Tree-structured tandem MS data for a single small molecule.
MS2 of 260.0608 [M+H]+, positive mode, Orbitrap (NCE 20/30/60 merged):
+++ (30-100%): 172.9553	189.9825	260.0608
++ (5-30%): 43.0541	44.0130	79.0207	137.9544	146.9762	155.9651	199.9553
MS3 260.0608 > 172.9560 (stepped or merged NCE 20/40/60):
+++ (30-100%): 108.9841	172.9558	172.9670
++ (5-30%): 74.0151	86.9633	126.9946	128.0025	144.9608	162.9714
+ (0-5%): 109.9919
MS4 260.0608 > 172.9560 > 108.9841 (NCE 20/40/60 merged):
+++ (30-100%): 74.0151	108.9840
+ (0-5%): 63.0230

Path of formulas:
C12H16Cl2NO+ -(C5H13N)-> C7H3Cl2O+ -(CHClO)-> C6H2Cl+
Q: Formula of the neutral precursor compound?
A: C12H15Cl2NO
Q: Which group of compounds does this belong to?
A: Benzoic acids and derivatives
Q: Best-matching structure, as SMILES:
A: CCCC(C)NC(=O)c1ccc(Cl)c(Cl)c1
